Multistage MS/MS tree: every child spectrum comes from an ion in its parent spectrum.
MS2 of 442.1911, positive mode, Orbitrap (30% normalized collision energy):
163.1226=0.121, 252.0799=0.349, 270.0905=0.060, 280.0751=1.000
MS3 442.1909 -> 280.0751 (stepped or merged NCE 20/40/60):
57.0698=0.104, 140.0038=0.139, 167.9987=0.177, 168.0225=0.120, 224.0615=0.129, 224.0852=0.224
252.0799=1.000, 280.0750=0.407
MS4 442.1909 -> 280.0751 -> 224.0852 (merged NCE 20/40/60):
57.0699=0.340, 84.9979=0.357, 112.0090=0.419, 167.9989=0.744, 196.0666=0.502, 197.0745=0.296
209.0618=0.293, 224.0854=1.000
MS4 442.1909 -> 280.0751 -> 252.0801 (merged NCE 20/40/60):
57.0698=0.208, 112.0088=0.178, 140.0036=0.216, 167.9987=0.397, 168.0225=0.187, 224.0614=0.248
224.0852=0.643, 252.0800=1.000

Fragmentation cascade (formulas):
C22H28N5O3S+ -(C10H14N2)-> C12H14N3O3S+ -(C2O2)-> C10H14N3OS+
C22H28N5O3S+ -(C10H14N2)-> C12H14N3O3S+ -(CO)-> C11H14N3O2S+
Adduct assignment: [M+H]+. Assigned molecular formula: C22H27N5O3S. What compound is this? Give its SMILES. CC(C)CN1C(=O)CSc2cnn(CC(=O)N3CCN(c4ccccc4)CC3)c(=O)c21.
